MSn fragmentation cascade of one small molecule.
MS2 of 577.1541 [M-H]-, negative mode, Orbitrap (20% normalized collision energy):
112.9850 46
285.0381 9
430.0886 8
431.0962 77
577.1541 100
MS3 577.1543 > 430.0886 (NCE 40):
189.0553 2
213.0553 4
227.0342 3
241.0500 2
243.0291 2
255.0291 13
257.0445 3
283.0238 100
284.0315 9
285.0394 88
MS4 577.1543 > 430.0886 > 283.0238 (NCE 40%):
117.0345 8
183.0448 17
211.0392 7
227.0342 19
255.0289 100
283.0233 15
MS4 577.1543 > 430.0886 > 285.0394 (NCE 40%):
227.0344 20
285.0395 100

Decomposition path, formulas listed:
C27H29O14- -(C6H11O4)-> C21H18O10- -(C6H11O4)-> C15H7O6-
C27H29O14- -(C6H11O4)-> C21H18O10- -(C6H9O4)-> C15H9O6-
1. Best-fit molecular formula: C27H30O14
2. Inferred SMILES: CC1OC(Oc2cc(O)c3c(=O)c(OC4OC(C)C(O)C(O)C4O)c(-c4ccc(O)cc4)oc3c2)C(O)C(O)C1O
3. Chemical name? Kaempferitrin
